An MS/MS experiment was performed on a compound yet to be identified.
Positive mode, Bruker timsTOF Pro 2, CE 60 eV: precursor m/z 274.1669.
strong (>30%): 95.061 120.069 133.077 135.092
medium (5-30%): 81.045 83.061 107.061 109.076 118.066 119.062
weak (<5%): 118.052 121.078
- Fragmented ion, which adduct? [M+H]+
- Neutral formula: C14H19N5O
- Inferred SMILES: Cc1cn2c(n1)CCC(NC(=O)Cc1cnn(C)c1)C2
